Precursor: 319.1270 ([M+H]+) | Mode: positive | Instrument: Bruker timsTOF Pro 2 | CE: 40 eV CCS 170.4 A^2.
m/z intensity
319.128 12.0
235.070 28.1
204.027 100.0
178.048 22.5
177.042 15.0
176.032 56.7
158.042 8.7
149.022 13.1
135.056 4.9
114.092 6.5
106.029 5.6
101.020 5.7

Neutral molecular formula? C14H17F3N2O3. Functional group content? amide, pyridine, trifluoromethyl. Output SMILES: CN(CC1CCCO1)C(=O)c1ccnc(OCC(F)(F)F)c1.
